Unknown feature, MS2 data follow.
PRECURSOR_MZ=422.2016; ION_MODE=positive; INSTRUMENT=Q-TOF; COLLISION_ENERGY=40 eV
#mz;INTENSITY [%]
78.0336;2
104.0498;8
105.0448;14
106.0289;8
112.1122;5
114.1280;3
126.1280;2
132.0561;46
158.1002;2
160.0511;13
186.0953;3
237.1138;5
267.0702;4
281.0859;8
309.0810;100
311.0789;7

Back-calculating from [M+H]+, 422.2016 - 1.0073 yields a neutral mass of 421.1943 Da.
At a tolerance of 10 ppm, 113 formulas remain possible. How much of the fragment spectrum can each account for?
C15H29ClFN9S +1.0 ppm, 85%
C17H26F3N5O4 +1.5 ppm, 87%
C23H27N5OS +1.6 ppm, 97%
C22H29ClFN3O2 +2.6 ppm, 92%
C21H29FN3O3P +3.0 ppm, 92%
m/z 186.0953 -> C9H16NOS+ (from C23H27N5OS); no match within C22H29ClFN3O2.
Most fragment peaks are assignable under C23H27N5OS, so it is kept (+1.6 ppm, RDBE 13).
Observed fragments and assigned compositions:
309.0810 C16H13N4OS+, loss of C7H15N
281.0859 C15H13N4S+, loss of C8H15NO
267.0702 C14H11N4S+, loss of C9H17NO
237.1138 C14H13N4+, loss of C9H15NOS
112.1122 C7H14N+, loss of C16H14N4OS
104.0498 C7H6N+, loss of C16H22N4OS
Observed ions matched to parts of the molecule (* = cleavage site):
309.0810 *C(=O)CSc1nnc(-c2cccnc2)n1-c1ccccc1C
281.0859 *CSc1nnc(-c2cccnc2)n1-c1ccccc1C
267.0702 *Sc1nnc(-c2cccnc2)n1-c1ccccc1C
237.1138 *c1nnc(-c2cccnc2)n1-c1ccccc1C
Output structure c1(-n2c(SCC(=O)N3CC(C)CC(C)C3)nnc2-c2cccnc2)ccccc1C, formula C23H27N5OS.
